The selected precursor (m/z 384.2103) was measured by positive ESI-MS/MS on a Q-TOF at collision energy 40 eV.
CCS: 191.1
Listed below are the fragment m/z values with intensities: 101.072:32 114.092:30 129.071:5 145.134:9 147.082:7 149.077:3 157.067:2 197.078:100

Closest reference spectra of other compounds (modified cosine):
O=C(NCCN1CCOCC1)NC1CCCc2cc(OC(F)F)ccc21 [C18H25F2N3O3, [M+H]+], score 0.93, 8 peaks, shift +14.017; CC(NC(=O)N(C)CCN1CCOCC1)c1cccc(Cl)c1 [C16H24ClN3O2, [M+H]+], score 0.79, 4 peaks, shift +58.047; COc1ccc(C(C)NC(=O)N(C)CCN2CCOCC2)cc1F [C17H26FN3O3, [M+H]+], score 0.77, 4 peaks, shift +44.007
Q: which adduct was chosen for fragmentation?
[M+H]+
What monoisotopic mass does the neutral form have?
383.2020
Give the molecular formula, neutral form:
C19H27F2N3O3
Ion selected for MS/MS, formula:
C19H28F2N3O3+
Putative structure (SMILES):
CN(CCN1CCOCC1)C(=O)NC1CCCc2cc(OC(F)F)ccc21
